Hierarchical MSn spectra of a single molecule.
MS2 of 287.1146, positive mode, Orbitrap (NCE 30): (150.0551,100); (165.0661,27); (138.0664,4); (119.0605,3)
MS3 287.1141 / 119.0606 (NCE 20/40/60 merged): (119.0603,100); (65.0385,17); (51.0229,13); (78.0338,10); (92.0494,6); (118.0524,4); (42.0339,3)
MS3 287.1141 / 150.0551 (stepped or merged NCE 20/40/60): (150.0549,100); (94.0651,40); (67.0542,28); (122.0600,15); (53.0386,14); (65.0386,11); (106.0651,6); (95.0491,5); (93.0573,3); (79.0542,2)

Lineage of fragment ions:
C14H15N4O3+, minus C7H8N2O3 gives C7H7N2+
C14H15N4O3+, minus C6H7N3O gives C8H8NO2+
ADDUCT: [M+H]+
FORMULA: C14H14N4O3
NAME: Pyridoxal isonicotinoyl hydrazone
SMILES: Cc1ncc(CO)c(C=NNC(=O)c2ccncc2)c1O
